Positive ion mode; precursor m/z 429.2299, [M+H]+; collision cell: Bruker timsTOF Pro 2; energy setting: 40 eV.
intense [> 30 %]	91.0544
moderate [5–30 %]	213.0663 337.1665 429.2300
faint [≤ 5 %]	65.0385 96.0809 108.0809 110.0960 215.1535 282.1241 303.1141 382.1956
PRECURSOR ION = C26H29N4O2+
FRAGMENTS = 337.1665 C19H21N4O2+, 213.0663 C12H9N2O2+, 91.0544 C7H7+
NEUTRAL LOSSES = C7H8 (toluene) to 337.1665
DIAGNOSTIC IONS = 91.0544 = benzyl/tropylium
FORMULA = C26H28N4O2
RDBE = 15
SMILES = O=C(c1ccc2c(=O)n3c(nc2c1)CCC3)N1CCC2(CCN(Cc3ccccc3)C2)C1
